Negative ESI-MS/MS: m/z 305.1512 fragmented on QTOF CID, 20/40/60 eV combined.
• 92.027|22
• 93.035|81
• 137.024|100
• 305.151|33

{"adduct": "[M-H]-", "candidate_formulas": "C16H22N2O4 (+1.7 ppm), C9H19FN8O3 (+6.7 ppm), C16H22F4O (-7.2 ppm), C14H21F3N2O2 (+9.7 ppm); 24 CHNOPSFCl formulas within 10 ppm", "formula": "C16H22N2O4", "fragments": "137.024 C7H5O3-, 93.035 C6H5O-, 92.027 C6H4O-", "smiles": "CN1CCCCC1C(=O)NCCOc1ccc(C(=O)O)cc1"}
